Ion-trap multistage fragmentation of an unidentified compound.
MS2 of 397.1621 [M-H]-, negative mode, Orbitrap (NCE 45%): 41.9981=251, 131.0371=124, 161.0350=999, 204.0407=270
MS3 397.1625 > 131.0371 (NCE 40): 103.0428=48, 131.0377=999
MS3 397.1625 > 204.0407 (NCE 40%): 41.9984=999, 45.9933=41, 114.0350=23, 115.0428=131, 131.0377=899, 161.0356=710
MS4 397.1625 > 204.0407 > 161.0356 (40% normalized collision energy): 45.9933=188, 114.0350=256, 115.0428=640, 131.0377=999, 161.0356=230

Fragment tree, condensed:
C19H21N6O4- -(C10H15N3O)-> C9H6N3O3- -(CHNO)-> C8H5N2O2-
- Elemental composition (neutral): C19H22N6O4
- Structure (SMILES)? Cc1[nH]ncc1CCCNC(=O)CCNC(=O)c1cc2cccc([N+](=O)[O-])c2[nH]1
